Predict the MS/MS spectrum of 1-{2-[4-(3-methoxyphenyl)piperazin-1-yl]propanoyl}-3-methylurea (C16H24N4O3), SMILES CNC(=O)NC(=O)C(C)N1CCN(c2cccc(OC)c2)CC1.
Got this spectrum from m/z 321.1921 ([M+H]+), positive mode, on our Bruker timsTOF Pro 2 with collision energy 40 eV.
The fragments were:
MINOR (0-5%): [129.0643 / 163.0883 [C9H11N2O+] / 164.1074 [C10H14NO+] / 204.1284 [C12H16N2O+] / 218.1428 [C13H18N2O+]]
INTERMEDIATE (5-30%): [134.0599 [C8H8NO+] / 176.1074 [C11H14NO+]]
DOMINANT (30-100%): [84.0810 [C5H10N+] / 150.0921 [C9H12NO+] / 162.0915 [C10H12NO+] / 190.1102 [C11H14N2O+] / 219.1497 [C13H19N2O+]]
